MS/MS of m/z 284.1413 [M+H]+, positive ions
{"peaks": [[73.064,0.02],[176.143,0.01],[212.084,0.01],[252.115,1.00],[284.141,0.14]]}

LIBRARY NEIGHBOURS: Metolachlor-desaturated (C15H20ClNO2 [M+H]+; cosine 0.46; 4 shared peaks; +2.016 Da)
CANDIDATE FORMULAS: C15H22ClNO2 (+0.4 ppm), C8H22ClN7S (-2.0 ppm), C12H23ClFNO3 (-3.6 ppm); 10 CHNOPSFCl formulas within 5 ppm
FORMULA: C15H22ClNO2
CLASS: Benzenoids > Benzene and substituted derivatives > Anilides
SMILES: CCc1cccc(C)c1N(C(=O)CCl)C(C)COC
NAME: Metolachlor
INSTRUMENT: Orbitrap ID-X
COLLISION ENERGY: 15% (normalized)
